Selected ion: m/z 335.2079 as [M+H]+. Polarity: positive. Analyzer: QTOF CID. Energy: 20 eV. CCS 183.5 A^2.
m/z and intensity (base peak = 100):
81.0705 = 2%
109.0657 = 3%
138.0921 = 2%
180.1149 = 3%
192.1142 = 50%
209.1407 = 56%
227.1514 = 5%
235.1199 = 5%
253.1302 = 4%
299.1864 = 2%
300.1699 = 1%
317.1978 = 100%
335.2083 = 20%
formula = C17H26N4O3
smiles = Cn1nc(C2CC(O)C(CNC(=O)C=C3CCCC3)C2)n(C)c1=O
